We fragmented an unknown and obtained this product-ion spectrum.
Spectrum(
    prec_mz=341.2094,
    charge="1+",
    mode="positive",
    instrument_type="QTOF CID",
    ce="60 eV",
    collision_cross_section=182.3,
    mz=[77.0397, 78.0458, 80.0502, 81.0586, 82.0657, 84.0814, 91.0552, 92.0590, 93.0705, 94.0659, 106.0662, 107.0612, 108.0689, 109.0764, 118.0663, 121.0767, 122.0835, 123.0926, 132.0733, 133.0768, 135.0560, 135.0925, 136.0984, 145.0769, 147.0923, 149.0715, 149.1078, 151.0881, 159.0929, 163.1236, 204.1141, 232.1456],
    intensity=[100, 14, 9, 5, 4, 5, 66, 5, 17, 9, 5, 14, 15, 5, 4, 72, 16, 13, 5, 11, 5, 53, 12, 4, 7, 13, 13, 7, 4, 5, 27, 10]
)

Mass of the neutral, [M+H]+ basis: 341.2094 - 1.0073 = 340.2021 Da
Taking C18H24N6O from the 33 candidates at 10 ppm (+2.8 ppm error, RDBE 10).
Fragment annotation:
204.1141 C11H14N3O+, loss of C7H11N3
149.1078 C9H13N2+, loss of C9H12N4O
149.0715 C8H9N2O+, loss of C10H16N4
135.0925 C8H11N2+, loss of C10H14N4O
133.0768 C8H9N2+, loss of C10H16N4O
123.0926 C7H11N2+, loss of C11H14N4O
121.0767 C7H9N2+, loss of C11H16N4O
108.0689 C6H8N2+, loss of C12H17N4O
107.0612 C6H7N2+, loss of C12H18N4O
The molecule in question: 4-[(2S)-2-[(4-cyclopropyl-1H-1,2,3-triazol-1-yl)methyl]pyrrolidine-1-carbonyl]-3-ethyl-6-methylpyridazine (C18H24N6O), SMILES CCc1nnc(C)cc1C(=O)N1CCCC1Cn1cc(C2CC2)nn1.
Chiral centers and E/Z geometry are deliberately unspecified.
